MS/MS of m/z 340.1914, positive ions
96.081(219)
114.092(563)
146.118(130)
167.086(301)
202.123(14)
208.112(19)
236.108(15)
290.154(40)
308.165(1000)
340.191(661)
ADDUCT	[M+H]+
NEUTRAL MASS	339.1834
FORMULA	C21H25NO3
NEUTRAL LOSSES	CH4O (methanol) to 308.165
SMILES	COC1(CO)CCN(C(=O)C(c2ccccc2)c2ccccc2)CC1
INSTRUMENT	Bruker timsTOF Pro 2
COLLISION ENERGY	20 eV
CCS	181.1
